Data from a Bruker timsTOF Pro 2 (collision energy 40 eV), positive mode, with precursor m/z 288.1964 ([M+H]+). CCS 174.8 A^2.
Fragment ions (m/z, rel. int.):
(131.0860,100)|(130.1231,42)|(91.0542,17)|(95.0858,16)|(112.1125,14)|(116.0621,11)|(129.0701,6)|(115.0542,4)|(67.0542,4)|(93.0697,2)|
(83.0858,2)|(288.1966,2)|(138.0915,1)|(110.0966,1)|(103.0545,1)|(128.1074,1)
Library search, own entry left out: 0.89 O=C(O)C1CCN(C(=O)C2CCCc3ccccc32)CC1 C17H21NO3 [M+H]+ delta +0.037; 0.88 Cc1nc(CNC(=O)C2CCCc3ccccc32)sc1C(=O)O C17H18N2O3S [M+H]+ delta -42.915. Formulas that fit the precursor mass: C11H25N7S (-0.3 ppm), C15H26FNO3 (-1.9 ppm), C18H25NO2 (+2.1 ppm), C13H26ClN5 (+5.0 ppm); 8 CHNOPSFCl formulas within 10 ppm. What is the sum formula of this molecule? C18H25NO2. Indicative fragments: 91.0542 = benzyl/tropylium. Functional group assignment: amide, alcohol, benzene ring, piperidine. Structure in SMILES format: CC1CC(CO)CCN1C(=O)Cc1cccc(C2CC2)c1. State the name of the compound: 2-(3-cyclopropylphenyl)-1-[(2S,4S)-4-(hydroxymethyl)-2-methylpiperidin-1-yl]ethan-1-one.
